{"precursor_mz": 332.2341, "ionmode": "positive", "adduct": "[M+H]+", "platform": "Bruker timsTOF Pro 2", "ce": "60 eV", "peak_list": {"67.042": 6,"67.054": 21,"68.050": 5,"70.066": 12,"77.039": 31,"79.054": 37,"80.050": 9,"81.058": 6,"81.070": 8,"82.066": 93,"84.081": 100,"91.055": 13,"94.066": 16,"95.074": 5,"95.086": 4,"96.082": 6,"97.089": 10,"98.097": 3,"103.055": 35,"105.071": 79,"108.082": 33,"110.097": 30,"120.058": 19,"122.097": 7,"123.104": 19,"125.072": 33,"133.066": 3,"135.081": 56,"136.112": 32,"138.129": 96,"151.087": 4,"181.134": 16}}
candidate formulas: C19H29N3O2 (+2.6 ppm), C9H27F2N9O2 (+3.8 ppm), C14H30ClN7 (+5.1 ppm); 14 CHNOPSFCl formulas within 10 ppm
formula: C19H29N3O2
fragments: 138.129 C9H16N+; 84.081 C5H10N+; 82.066 C5H8N+
diagnostic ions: 84.081 = tetrahydropyridinium (piperidine type); 77.039 = phenyl
smiles: C=C(C)CN1CCC(NC(=O)NCCc2ccc(OC)cc2)CC1
